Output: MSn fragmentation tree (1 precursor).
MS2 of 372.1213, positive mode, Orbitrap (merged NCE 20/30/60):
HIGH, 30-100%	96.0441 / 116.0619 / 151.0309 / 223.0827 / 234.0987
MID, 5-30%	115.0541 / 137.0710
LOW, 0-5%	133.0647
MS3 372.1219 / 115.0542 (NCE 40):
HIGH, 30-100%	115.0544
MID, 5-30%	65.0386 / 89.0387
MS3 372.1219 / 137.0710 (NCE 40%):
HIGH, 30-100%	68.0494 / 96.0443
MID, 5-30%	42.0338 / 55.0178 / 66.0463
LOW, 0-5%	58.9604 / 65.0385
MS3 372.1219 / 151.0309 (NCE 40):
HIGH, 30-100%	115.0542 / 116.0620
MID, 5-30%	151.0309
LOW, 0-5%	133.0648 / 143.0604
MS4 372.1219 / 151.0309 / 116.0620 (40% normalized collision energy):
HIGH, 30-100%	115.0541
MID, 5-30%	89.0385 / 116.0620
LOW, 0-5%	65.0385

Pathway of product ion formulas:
C18H19ClN5O2+, minus C9H12ClN5O2 gives C9H7+
C18H19ClN5O2+, minus C9H11N5O2 gives C9H8Cl+, minus Cl gives C9H8+
adduct: [M+H]+
formula: C18H18ClN5O2
smiles: Cc1cc(Cn2nnc(C(=O)N3CCC3c3ccc(Cl)cc3)c2C)on1
